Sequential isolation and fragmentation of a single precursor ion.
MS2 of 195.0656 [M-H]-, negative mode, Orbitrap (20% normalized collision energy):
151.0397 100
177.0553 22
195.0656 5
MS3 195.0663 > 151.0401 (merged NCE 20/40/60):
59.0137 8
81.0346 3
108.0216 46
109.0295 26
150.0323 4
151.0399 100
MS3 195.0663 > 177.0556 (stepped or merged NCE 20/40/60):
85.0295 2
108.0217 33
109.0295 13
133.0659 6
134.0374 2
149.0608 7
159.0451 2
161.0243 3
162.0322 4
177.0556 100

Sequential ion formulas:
C10H11O4- -(C2H4O)-> C8H7O3-
C10H11O4- -(H2O)-> C10H9O3-
FORMULA: C10H12O4
SMILES: CC(O)CC(=O)c1cc(O)ccc1O
